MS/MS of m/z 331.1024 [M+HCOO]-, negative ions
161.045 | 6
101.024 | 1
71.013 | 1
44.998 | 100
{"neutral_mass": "286.1053", "candidate_formulas": "C12H21F3S2 (+1.8 ppm), C13H18O7 (-3.7 ppm), C9H23ClN4S2 (-3.7 ppm); 18 CHNOPSFCl formulas within 5 ppm", "formula": "C13H18O7", "precursor_ion": "C14H19O9-", "class": "Organic oxygen compounds / Organooxygen compounds", "smiles": "COc1ccc(OC2OC(CO)C(O)C(O)C2O)cc1", "name": "Methylarbutin", "reported_from": "Arctostaphylos uva-ursi", "instrument": "Orbitrap ID-X", "collision_energy": "NCE 20%"}
